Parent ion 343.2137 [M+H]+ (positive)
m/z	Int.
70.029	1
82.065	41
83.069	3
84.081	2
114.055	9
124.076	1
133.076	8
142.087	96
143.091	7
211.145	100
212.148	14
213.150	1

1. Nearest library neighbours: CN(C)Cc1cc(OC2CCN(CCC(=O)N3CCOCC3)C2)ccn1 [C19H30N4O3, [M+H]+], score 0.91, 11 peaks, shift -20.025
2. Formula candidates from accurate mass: C19H26N4O2 (+2.5 ppm), C9H27FN10OS (-2.9 ppm), C15H31FO7 (+3.0 ppm), C16H30N4O2S (-7.4 ppm), C17H25F3N4 (+9.6 ppm); 33 CHNOPSFCl formulas within 10 ppm
3. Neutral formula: C19H26N4O2
4. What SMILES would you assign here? Cn1c(C2CCCN2CCC(=O)N2CCOCC2)nc2ccccc21
5. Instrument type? Bruker timsTOF Pro 2
6. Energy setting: 40 eV
7. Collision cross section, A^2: 183.2
